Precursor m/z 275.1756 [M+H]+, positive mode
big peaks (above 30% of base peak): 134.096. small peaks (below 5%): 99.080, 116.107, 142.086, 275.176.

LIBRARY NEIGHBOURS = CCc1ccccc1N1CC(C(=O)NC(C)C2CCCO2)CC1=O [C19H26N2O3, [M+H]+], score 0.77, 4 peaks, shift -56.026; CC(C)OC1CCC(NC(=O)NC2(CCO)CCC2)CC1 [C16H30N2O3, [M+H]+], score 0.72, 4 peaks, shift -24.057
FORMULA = C16H22N2O2
SMILES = O=C(NCC1CCOCC1)NC1(c2ccccc2)CC1
INSTRUMENT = Orbitrap ID-X
COLLISION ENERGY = NCE 15%
